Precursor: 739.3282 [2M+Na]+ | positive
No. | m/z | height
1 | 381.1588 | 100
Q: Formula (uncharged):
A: C20H23FN2O3
Q: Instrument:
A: Bruker timsTOF Pro 2
Q: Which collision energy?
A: 40 eV
Q: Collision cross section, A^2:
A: 291.3
